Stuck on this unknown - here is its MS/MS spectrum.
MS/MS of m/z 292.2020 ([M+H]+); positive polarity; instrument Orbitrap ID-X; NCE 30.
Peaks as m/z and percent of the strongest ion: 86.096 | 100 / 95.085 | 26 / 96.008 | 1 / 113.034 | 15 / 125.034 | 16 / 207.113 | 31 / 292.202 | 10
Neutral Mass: 291.1947
Precursor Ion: C16H26N3O2+
Fragments: 207.113 C11H15N2O2+, 125.034 C5H5N2O2+, 113.034 C4H5N2O2+, 95.085 C7H11+, 86.096 C5H12N+
Neutral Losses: C5H11N (piperidine) to 207.113
Formula: C16H25N3O2
Rdbe: 6
Groups: amide; tertiary amine; piperidine
Smiles: O=C(NCC1(N2CCCCC2)CCCCC1)c1ccon1
